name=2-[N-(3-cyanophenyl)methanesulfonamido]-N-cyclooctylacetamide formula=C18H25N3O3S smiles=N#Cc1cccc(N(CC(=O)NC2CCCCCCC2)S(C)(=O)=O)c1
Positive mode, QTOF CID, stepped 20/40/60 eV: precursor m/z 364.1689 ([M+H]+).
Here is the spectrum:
69.0703 <118> [C5H9+] 104.0500 <46> [C7H6N+] 105.0448 <48>
111.1169 <147> [C8H15+] 131.0608 <999> [C8H7N2+] 158.0708 <62> [C9H8N3+]
161.0175 <115> [C8H5N2S+] 163.0312 <23> 175.0744 <146>
189.0127 <108> [C9H5N2OS+] 209.0383 <315> 254.0601 <302>
364.1677 <69> [C18H26N3O3S+]
CCS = 191.2
